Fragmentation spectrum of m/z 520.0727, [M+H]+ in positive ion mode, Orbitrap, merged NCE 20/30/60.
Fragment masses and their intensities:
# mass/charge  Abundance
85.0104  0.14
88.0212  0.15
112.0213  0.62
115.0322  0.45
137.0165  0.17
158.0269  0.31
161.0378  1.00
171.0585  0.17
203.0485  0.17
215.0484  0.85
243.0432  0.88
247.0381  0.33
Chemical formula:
C16H21N7O7S3
Formula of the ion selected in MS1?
C16H22N7O7S3+
For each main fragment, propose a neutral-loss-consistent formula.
247.0381 C8H11N2O5S+, 243.0432 C9H11N2O4S+, 215.0484 C8H11N2O3S+, 161.0378 C5H9N2O2S+, 158.0269 C6H8NO2S+, 137.0165 C6H5N2S+, 115.0322 C4H7N2S+, 112.0213 C5H6NS+
Ontology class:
Lactams / Beta lactams
Identity:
Cefminox
Inferred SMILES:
C1(CSc2nnnn2C)=C(C(=O)O)N2C(=O)C(NC(=O)CSCC(N)C(=O)O)(OC)C2SC1
